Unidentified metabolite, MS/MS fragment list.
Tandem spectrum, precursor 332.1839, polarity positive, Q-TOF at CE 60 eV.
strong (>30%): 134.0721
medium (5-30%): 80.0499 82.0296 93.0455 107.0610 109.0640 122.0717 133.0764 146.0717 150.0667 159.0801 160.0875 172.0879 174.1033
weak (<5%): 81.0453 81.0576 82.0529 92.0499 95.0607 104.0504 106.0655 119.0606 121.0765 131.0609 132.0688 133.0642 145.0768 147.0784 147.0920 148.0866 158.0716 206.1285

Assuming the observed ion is [M+H]+, M is 332.1839 - 1.0073 = 331.1766 Da.
Mass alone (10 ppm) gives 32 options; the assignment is C15H21N7O2, error +2.9 ppm, RDBE 9.
Going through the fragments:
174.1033 C10H12N3+, loss of C5H10N4O2
160.0875 C9H10N3+, loss of C6H12N4O2
134.0721 C7H8N3+, loss of C8H14N4O2
93.0455 C5H5N2+, loss of C10H17N5O2
82.0296 C4H4NO+, loss of C11H18N6O
Bond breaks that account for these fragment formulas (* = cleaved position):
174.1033 *CC1CC(*)CN1c1cc(C)ncn1
160.0875 *C1CC(*)N(c2cc(C)ncn2)C1
93.0455 *c1cc(C)ncn1
Hence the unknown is COC1CC(CNC(=O)c2cnnn2C)N(c2cc(C)ncn2)C1, corresponding to C15H21N7O2.
Closely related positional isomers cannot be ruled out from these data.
